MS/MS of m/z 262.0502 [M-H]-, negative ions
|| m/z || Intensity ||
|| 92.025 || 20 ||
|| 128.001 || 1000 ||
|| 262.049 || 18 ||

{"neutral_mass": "263.0574", "formula": "C11H10ClN5O", "smiles": "c1ncc(NC(=O)Nc2ccc(C)nc2)nc1Cl", "instrument": "Orbitrap ID-X", "collision_energy": "NCE 15"}
